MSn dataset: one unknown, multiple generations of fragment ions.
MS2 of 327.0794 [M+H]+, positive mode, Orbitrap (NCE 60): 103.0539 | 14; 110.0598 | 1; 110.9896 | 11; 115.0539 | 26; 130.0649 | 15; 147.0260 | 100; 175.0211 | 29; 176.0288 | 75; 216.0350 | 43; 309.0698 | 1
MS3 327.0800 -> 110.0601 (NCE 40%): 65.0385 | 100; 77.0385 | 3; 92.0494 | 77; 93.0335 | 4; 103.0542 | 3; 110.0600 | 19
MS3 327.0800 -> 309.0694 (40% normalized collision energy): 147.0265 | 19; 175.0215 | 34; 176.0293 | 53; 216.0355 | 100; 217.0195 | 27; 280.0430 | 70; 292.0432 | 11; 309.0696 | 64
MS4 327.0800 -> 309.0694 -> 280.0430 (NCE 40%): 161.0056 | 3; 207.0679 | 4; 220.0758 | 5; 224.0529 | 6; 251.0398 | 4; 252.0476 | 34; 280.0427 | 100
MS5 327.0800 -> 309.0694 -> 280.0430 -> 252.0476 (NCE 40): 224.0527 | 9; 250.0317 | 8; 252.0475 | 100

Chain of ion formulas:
C17H15N2O3S+ -(H2O)-> C17H13N2O2S+ -(CH3N)-> C16H10NO2S+ -(CO)-> C15H10NOS+
{"formula": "C17H14N2O3S", "smiles": "OC(CNc1nc2ccccc2o1)c1ccc(-c2ccco2)s1"}
